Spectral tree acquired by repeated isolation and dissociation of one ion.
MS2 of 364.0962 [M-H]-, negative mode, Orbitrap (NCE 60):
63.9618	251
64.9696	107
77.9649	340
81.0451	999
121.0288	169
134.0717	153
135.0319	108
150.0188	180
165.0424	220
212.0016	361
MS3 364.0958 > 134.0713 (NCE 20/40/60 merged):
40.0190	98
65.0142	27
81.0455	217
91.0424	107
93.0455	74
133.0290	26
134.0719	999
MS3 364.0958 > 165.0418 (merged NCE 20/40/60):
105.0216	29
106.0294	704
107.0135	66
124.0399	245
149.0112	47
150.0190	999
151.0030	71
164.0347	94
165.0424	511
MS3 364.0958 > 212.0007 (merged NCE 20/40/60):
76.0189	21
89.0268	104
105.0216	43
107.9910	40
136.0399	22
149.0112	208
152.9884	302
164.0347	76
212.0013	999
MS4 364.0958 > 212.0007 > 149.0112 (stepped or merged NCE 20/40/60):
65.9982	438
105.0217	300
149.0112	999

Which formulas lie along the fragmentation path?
C16H18N3O5S- -(C8H12N2O)-> C8H6NO4S-
formula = C16H19N3O5S
smiles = COC(=O)c1ccc(OC)c(S(=O)(=O)NC2CCn3nccc3C2)c1
